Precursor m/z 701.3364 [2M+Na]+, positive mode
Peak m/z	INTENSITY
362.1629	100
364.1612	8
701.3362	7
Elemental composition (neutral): C15H25N5O2S. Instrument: Bruker timsTOF Pro 2. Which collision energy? 20 eV. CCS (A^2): 270.6.
